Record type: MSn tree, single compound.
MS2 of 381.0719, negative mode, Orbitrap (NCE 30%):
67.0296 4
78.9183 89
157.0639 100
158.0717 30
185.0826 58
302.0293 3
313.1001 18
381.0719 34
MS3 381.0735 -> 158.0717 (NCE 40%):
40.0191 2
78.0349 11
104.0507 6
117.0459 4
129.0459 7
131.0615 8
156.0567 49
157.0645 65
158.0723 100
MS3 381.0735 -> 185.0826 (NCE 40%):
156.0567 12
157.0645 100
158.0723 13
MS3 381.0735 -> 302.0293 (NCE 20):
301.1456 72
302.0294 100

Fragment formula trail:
C19H18BrN4- -(C10H10BrN)-> C9H8N3-
C19H18BrN4- -(C9H9Br)-> C10H9N4-
C19H18BrN4- -(C5H5N)-> C14H13BrN3-
Ionization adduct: [M-H]-. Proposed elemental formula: C19H19BrN4. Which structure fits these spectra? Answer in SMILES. Brc1cccc(C2(CNC(c3cccnc3)c3ncc[nH]3)CC2)c1.
